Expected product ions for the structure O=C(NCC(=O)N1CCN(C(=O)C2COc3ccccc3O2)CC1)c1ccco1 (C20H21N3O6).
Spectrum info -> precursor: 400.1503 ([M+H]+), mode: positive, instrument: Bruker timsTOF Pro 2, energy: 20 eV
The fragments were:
- +++ (over 30%): 249.124 [C13H17N2O3+]
- ++ (5 to 30%): 152.035 [C7H6NO3+] 124.040 [C6H6NO2+] 400.151 [C20H22N3O6+]
- + (up to 5%): 95.013 [C5H3O2+]
CCS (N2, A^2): 181.5
